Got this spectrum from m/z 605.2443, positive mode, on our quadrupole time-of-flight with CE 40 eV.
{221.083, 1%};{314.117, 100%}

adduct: [2M+Na]+
neutral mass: 291.1271
formula: C16H18FNO3
